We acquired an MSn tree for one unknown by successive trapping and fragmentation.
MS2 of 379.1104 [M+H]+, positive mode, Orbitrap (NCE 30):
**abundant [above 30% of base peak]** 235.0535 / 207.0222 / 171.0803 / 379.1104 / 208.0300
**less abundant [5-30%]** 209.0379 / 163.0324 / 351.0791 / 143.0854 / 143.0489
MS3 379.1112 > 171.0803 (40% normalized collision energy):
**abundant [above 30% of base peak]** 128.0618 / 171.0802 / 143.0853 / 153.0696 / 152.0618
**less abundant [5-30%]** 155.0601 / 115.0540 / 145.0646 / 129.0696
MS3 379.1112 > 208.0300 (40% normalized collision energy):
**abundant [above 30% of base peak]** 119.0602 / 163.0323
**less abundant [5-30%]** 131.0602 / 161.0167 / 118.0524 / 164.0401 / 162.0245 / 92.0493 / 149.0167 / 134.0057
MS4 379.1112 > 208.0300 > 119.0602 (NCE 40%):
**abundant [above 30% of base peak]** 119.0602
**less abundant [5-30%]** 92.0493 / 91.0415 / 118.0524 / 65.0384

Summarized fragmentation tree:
C21H19N2O3S+ -(C9H8N2O2S)-> C12H11O+
C21H19N2O3S+ -(C12H11O)-> C9H8N2O2S+ -(C2HO2S)-> C7H7N2+
{"formula": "C21H18N2O3S", "smiles": "O=C(O)Cn1c(SCCOc2cccc3ccccc23)nc2ccccc21"}
